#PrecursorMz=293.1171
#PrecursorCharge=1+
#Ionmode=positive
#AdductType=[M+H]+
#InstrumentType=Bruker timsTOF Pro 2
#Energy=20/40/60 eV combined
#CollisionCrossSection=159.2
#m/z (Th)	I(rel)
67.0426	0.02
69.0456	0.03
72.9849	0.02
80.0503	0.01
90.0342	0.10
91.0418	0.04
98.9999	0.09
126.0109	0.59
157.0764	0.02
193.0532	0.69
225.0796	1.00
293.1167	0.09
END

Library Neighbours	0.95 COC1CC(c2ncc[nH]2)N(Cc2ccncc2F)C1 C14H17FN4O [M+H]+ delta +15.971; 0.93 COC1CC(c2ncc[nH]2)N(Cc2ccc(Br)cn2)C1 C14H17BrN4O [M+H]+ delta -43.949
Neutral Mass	292.1091
Formula	C14H17ClN4O
Smiles	COC1CC(c2ncc[nH]2)N(Cc2ccncc2Cl)C1
